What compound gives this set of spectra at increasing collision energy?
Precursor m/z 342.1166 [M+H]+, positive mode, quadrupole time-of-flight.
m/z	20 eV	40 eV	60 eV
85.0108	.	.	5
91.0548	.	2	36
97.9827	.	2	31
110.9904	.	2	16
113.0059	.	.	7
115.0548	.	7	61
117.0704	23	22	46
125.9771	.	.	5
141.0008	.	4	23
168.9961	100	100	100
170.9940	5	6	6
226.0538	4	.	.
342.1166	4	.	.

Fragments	168.9961 C7H5O3S+, 141.0008 C6H5O2S+, 117.0704 C9H9+, 115.0548 C9H7+, 110.9904 C5H3OS+, 97.9827 C4H2OS+, 91.0548 C7H7+
Formula	C19H19NO3S
Smiles	COC(=O)c1ccc(C(=O)N(C2CC2)C2Cc3ccccc3C2)s1
Name	methyl 5-[cyclopropyl(2,3-dihydro-1H-inden-2-yl)carbamoyl]thiophene-2-carboxylate
